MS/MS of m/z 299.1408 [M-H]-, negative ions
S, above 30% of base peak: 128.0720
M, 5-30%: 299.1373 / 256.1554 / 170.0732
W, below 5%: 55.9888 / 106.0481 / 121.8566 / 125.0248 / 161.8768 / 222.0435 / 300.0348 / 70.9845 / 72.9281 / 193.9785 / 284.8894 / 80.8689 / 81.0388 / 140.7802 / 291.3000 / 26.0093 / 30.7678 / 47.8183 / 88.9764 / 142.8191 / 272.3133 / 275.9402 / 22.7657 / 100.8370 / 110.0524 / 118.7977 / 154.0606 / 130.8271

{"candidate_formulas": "C9H22ClFN6O2 (+1.3 ppm), C17H20N2O3 (+2.3 ppm), C11H25ClN2O5 (+9.6 ppm); 32 CHNOPSFCl formulas within 10 ppm", "formula": "C17H20N2O3", "fragments": "128.0720 C6H10NO2-", "smiles": "Cc1cccc2c(CC(=O)N3CCCC(C(=O)O)C3)c[nH]c12", "instrument": "Bruker timsTOF Pro 2", "collision_energy": "stepped 20/40/60 eV", "ccs": "175.2"}
